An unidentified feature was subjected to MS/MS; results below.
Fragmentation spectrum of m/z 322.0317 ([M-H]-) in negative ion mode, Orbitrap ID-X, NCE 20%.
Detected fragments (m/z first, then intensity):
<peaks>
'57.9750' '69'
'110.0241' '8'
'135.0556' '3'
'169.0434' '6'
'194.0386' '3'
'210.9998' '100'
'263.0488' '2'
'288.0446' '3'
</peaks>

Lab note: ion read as [M-H]-, so M = 322.0317 + 1.0073 = 323.0390 Da.
Candidate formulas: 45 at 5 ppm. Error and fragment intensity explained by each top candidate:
C12H15ClFNO4S -1.4 ppm, 62%
C13H13N3O3S2 -2.7 ppm, 63%
C7H12F3N3O6S -2.8 ppm, 63%
Fragment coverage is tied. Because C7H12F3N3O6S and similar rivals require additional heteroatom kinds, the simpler C13H13N3O3S2 is chosen (-2.7 ppm; RDBE 9).
Explained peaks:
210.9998 C8H7N2OS2-, loss of C5H5NO2
169.0434 C7H9N2OS-, loss of C6H3NO2S
110.0241 C5H4NO2-, loss of C8H8N2OS2
57.9750 CNS-, loss of C12H12N2O3S
So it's Cc1sc(NC(=S)NC(=O)c2ccco2)c(C(N)=O)c1C, which fits C13H13N3O3S2.
